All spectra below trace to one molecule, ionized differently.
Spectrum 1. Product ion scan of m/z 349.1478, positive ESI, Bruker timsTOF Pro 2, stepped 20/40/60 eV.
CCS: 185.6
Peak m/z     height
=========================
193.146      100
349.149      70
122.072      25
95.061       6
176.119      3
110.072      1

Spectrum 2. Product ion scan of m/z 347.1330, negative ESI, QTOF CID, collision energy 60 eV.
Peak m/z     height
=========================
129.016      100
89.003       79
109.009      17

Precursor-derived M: 348.1405 from 349.1478 as [M+H]+; 348.1403 from 347.1330 as [M-H]-.
Proposed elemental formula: C17H18F2N4O2
Q: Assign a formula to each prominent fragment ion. from the [M+H]+ precursor, 176.119 C10H14N3+, 122.072 C6H8N3+, 95.061 C5H7N2+
Structure, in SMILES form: c1c(F)cc(O)c(C(=O)NC2CCN(c3cc(C)ncn3)CC2)c1F
